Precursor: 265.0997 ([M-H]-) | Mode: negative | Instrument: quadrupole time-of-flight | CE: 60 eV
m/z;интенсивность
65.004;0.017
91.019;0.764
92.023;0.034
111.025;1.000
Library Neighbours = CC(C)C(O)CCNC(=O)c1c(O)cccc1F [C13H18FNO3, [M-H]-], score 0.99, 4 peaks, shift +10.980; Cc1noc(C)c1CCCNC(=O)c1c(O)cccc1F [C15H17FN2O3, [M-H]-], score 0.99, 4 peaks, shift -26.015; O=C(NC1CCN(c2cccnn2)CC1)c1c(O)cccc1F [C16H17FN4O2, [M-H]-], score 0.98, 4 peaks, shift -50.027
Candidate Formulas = C13H15FN2O3 (+1.1 ppm), C9H14N8S (+2.9 ppm), C8H16ClFN6O (+4.4 ppm), C11H12F2N6 (-8.2 ppm); 21 CHNOPSFCl formulas within 10 ppm
Formula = C13H15FN2O3
Smiles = CN1CC(NC(=O)c2c(O)cccc2F)CCC1=O
